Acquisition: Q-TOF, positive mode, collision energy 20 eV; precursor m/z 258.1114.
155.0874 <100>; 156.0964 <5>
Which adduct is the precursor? [M+H]+
Possible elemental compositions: C9H16N5O2P (-0.1 ppm), C7H19N3O5S (-1.6 ppm), C15H15NO3 (-4.2 ppm), C7H17ClFN5O2 (-5.3 ppm), C10H21ClFNOS (+9.7 ppm); 23 CHNOPSFCl formulas within 10 ppm
Formula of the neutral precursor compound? C15H15NO3
Key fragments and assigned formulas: 155.0874 C12H11+
Structural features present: carboxylic acid; amide; benzene ring
Best-matching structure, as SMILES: C(NC(=O)C(C)c1ccc2ccccc2c1)C(=O)O
